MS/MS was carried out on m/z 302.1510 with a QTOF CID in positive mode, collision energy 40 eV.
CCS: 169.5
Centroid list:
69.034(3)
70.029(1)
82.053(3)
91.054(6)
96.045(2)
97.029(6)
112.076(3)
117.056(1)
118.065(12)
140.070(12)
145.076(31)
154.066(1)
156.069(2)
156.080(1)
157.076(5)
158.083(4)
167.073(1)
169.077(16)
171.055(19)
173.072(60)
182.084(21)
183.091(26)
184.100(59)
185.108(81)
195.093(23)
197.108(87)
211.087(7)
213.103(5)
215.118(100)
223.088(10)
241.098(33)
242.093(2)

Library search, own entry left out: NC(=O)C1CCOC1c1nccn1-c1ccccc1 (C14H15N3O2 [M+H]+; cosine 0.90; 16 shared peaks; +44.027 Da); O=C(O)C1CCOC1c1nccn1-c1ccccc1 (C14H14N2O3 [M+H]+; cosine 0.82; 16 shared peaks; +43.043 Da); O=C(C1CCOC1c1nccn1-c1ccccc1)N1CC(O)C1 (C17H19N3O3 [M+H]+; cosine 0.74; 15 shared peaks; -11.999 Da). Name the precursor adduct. [M+H]+. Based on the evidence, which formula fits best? C16H19N3O3. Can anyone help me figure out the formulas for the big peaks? 215.118 C13H15N2O+, 197.108 C13H13N2+, 185.108 C12H13N2+. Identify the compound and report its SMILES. O=C(NCCO)C1CCOC1c1nccn1-c1ccccc1. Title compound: (2R,3R)-N-(2-hydroxyethyl)-2-(1-phenyl-1H-imidazol-2-yl)oxolane-3-carboxamide.
